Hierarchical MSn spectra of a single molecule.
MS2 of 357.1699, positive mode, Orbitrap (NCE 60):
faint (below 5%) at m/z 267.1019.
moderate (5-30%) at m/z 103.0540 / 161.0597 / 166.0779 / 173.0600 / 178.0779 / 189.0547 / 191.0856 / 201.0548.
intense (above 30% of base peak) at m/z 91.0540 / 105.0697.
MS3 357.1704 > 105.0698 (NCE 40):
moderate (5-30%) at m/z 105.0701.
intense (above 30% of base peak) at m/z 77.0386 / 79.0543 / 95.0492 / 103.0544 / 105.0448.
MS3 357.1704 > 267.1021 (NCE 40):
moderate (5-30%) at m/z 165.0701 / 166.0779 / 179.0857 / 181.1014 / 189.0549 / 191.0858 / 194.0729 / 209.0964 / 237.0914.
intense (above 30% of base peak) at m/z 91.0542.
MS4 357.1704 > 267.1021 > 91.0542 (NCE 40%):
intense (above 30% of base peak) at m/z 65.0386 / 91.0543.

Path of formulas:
C21H25O5+ -(C13H16O5)-> C8H9+
C21H25O5+ -(C4H10O2)-> C17H15O3+ -(C10H8O3)-> C7H7+
Adduct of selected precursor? [M+H]+. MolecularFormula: C21H24O5. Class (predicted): Phenylpropanoids and polyketides / Stilbenes. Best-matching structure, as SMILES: COc1cc(CCc2ccccc2)c(C(=O)O)c2c1CC(C(C)(C)O)O2.
